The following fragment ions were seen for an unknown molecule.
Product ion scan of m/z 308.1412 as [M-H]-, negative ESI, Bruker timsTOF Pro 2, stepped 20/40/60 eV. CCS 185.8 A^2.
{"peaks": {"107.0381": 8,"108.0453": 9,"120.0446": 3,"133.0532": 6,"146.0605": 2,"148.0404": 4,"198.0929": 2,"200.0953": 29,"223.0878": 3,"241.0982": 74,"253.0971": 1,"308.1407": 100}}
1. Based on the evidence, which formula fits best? C18H19N3O2
2. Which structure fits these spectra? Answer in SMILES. Cc1ccc(OCc2cccc(C(=O)NCC(C)C#N)c2)cn1
